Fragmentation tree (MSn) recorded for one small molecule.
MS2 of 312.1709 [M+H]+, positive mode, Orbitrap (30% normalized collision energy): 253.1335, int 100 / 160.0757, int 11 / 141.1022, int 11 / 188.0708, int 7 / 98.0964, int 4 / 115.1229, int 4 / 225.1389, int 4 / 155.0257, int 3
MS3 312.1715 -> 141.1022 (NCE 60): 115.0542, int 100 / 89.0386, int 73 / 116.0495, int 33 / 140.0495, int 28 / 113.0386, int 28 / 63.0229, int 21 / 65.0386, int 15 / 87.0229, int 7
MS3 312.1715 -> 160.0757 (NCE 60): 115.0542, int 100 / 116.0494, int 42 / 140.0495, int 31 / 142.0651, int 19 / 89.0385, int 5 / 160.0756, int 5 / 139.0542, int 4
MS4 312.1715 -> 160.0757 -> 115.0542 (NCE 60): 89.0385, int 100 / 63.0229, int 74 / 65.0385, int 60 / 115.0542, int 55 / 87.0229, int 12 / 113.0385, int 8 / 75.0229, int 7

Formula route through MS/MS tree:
C18H22N3O2+ -(C11H9NO)-> C7H13N2O+
FORMULA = C18H21N3O2
SMILES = CNC(=O)C1(NC(=O)c2cc(C)c3ccccc3n2)CCCC1
